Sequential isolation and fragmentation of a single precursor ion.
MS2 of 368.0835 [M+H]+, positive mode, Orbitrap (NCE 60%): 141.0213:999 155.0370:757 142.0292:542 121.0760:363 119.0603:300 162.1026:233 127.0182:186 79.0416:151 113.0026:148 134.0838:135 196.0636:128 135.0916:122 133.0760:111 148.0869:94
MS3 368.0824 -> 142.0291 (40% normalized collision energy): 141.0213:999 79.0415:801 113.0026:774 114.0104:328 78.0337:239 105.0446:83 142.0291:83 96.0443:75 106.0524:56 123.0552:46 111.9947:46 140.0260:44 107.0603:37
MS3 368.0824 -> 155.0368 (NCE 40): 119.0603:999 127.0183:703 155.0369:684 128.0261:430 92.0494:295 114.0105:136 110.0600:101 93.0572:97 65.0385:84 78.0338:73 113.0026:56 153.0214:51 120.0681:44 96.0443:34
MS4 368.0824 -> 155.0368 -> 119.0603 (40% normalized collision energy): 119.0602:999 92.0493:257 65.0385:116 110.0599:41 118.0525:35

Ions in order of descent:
C16H19ClN3O3S+ -(C9H11NO3S)-> C7H8ClN2+ -(ClH)-> C7H7N2+
Question: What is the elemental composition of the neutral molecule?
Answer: C16H18ClN3O3S
Question: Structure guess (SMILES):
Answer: C1CN(S(=O)(=O)c2ccc(OC)cc2)CCN1c1ccncc1Cl
